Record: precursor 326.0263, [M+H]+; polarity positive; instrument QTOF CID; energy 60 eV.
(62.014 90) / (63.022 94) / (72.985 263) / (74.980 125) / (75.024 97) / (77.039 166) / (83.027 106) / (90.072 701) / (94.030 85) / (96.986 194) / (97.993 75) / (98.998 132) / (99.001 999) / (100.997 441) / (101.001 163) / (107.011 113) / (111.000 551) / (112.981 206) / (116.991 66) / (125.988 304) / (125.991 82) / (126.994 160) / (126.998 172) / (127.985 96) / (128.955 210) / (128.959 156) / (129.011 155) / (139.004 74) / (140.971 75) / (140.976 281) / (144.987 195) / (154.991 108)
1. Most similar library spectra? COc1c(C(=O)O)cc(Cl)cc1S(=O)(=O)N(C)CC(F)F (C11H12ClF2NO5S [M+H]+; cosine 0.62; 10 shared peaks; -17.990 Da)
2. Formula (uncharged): C11H13ClFNO5S
3. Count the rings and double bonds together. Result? 5
4. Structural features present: carboxylic acid; methoxy; sulfonamide; benzene ring; aryl chloride
5. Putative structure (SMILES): COc1c(C(=O)O)cc(Cl)cc1S(=O)(=O)NCCCF
